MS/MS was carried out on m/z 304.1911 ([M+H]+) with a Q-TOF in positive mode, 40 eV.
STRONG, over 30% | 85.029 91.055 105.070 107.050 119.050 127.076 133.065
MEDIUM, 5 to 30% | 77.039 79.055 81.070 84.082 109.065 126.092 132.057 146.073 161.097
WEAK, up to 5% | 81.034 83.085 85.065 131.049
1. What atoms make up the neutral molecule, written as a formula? C18H25NO3
2. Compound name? N-{[2-(cyclopropylmethoxy)phenyl]methyl}-3-(oxolan-2-yl)propanamide
3. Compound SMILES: O=C(CCC1CCCO1)NCc1ccccc1OCC1CC1
